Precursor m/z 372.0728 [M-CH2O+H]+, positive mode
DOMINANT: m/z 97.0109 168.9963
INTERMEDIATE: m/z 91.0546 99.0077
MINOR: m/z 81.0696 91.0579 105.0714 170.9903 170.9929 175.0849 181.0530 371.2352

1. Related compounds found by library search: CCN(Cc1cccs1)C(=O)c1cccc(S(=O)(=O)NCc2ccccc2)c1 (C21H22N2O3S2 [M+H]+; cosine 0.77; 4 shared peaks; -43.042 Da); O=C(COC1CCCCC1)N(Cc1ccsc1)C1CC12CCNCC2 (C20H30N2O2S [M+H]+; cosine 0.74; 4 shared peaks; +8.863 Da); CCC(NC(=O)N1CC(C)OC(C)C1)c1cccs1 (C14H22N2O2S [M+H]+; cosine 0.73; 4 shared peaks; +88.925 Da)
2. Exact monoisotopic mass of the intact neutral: 401.0756
3. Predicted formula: C20H19NO4S2
4. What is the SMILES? c1cc(C(=O)N(Cc2cccs2)Cc2ccccc2OC)sc1C(=O)OC
5. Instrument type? Bruker timsTOF Pro 2
6. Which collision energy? stepped 20/40/60 eV
7. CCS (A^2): 185.6
